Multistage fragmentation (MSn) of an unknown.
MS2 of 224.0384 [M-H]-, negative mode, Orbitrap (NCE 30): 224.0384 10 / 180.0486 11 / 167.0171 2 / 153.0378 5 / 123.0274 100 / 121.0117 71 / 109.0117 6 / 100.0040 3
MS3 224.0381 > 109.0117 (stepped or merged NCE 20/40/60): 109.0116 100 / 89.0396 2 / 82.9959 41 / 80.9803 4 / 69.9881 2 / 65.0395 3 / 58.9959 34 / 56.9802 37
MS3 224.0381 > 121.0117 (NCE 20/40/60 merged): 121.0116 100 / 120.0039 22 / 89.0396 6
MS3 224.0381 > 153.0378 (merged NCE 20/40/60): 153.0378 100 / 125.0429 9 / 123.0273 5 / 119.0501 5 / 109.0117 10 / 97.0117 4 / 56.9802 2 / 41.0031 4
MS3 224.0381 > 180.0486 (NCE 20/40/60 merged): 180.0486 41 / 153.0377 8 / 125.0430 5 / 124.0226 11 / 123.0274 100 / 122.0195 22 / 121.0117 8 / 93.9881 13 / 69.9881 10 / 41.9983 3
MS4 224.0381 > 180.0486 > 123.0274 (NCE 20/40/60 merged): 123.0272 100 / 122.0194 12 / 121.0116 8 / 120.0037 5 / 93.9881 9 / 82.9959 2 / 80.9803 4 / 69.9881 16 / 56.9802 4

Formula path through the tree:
C10H10NO3S- -(C4H5NO3)-> C6H5S-
C10H10NO3S- -(C3H5NO3)-> C7H5S-
C10H10NO3S- -(C2HNO2)-> C8H9OS-
C10H10NO3S- -(CO2)-> C9H10NOS- -(C2H3NO)-> C7H7S-
FORMULA: C10H11NO3S
SMILES: C1Cc2cc(C(=O)NCC(=O)O)sc2C1
NAME: 2-{4H,5H,6H-cyclopenta[b]thiophen-2-ylformamido}acetic acid
